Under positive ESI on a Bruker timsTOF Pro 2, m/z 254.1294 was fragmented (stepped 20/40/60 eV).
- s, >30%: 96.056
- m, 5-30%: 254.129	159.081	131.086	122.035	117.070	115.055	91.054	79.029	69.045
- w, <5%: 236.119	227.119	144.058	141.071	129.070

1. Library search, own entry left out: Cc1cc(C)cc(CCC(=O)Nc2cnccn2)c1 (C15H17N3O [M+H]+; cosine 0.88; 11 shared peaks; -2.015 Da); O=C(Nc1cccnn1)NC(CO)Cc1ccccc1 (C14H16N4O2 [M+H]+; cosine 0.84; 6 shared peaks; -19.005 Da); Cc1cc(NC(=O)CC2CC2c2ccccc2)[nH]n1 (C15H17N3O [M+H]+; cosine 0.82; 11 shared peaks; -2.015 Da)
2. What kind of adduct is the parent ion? [M+H]+
3. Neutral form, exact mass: 253.1215
4. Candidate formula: C15H15N3O
5. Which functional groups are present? amide, benzene ring
6. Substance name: 3-phenyl-N-(pyrazin-2-yl)pent-4-enamide
7. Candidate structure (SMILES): C=CC(CC(=O)Nc1cnccn1)c1ccccc1
